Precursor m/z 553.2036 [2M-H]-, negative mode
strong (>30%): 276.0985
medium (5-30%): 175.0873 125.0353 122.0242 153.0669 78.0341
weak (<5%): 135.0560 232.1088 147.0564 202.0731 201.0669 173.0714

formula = C13H15N3O4
fragments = 276.0985 C13H14N3O4-; 175.0873 C10H11N2O-; 125.0353 C5H5N2O2-
groups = carboxylic acid; amide; pyridine; pyrrolidine
smiles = CNC(=O)C1CCCN1C(=O)c1ccc(C(=O)O)nc1
instrument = Bruker timsTOF Pro 2
collision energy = stepped 20/40/60 eV
ccs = 229.7
